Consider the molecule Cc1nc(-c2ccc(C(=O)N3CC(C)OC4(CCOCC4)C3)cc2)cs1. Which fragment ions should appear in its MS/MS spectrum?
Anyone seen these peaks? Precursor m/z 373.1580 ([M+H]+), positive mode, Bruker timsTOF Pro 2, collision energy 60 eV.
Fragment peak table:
strong (>30%): 174.0378 [C10H8NS+] 202.0332 [C11H8NOS+]
medium (5-30%): 89.0392 [C7H5+] 133.0112
weak (<5%): 130.0655 [C9H8N+] 147.0275 159.0147 [C9H5NS+] 173.0300 [C10H7NS+]
Collision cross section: 196.0
